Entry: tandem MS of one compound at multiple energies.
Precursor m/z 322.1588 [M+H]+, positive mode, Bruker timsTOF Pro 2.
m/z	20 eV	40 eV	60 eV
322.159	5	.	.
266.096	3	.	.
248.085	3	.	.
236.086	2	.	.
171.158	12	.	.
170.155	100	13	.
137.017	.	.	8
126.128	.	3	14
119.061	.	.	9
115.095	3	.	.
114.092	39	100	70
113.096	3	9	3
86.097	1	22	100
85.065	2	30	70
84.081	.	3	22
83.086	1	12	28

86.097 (C5H12N+) becomes the base peak at high energy, while 170.155 (C10H20NO+) holds that role at low energy.
Note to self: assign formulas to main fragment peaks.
170.155 C10H20NO+, 126.128 C8H16N+, 114.092 C6H12NO+, 86.097 C5H12N+, 85.065 C5H9O+, 84.081 C5H10N+, 83.086 C6H11+
Which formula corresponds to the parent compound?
C16H23N3O2S
Which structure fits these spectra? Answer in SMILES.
CCN(Cc1nc(-c2ccsc2)no1)C1CCOC(C)(C)C1
